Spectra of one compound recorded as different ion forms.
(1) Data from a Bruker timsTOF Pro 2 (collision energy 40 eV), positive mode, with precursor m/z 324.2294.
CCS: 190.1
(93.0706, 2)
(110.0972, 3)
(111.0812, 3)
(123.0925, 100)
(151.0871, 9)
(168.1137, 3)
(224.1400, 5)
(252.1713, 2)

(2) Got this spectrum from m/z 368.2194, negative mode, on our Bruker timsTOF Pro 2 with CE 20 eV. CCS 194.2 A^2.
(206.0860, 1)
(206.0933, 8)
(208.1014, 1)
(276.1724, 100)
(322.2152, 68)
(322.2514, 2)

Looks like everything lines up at 323.2221 from 324.2294 as [M+H]+; 323.2212 from 368.2194 as [M+HCOO]- neutral.
Q: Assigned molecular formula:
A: C17H29N3O3
Q: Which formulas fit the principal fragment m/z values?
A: from the [M+HCOO]- precursor, 322.2152 C17H28N3O3-; 276.1724 C15H22N3O2-; 206.0933 C10H12N3O2-
Q: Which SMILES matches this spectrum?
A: CCOC1CC(O)(CNC(=O)Cc2c(C)nn(C)c2C)C1(C)C
